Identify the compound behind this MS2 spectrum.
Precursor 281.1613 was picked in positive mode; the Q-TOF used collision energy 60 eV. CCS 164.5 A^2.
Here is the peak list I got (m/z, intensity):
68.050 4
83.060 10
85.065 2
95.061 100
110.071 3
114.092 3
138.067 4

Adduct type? [M+H]+. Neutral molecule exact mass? 280.1535. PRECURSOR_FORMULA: C13H21N4O3+. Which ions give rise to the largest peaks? 138.067 C6H8N3O+; 95.061 C5H7N2+; 83.060 C4H7N2+; 68.050 C4H6N+. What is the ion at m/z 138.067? C6H8N3O+. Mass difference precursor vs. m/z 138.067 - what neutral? C7H13NO2. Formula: C13H20N4O3. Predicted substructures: amide, lactam, alcohol, imidazole. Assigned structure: Cn1cncc1CNC(=O)CN1CCCCC(O)C1=O. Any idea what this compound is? 2-(3-hydroxy-2-oxoazepan-1-yl)-N-[(1-methyl-1H-imidazol-5-yl)methyl]acetamide.
